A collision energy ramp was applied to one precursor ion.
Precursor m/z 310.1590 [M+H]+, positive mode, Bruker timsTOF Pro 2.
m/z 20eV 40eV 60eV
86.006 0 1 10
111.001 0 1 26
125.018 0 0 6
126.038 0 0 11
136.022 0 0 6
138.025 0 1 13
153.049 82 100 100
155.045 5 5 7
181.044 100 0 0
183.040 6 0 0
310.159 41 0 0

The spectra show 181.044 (C8H9N2OS+) as the strongest signal at low energy, with 153.049 (C7H9N2S+) taking its place at high energy.
fragments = 181.044 C8H9N2OS+, 153.049 C7H9N2S+, 138.025 C6H6N2S+, 126.038 C6H8NS+, 111.001 C4H3N2S+
formula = C15H23N3O2S
smiles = CCN(CC1CCOC1)C(=O)C1CCCN1c1nccs1
